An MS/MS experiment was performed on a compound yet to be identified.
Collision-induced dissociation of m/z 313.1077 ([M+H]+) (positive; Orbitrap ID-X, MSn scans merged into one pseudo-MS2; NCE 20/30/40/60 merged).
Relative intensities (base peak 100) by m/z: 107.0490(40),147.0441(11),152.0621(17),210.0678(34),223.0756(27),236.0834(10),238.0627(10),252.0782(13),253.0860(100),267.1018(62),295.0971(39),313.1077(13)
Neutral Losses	H2O (water) to 295.0971, CH2O2 (formic acid (or H2O + CO)) to 267.1018
Formula	C18H16O5
Name	Puerol B
Smiles	O1C(=O)C=C(c2ccc(OC)cc2O)C1Cc1ccc(O)cc1
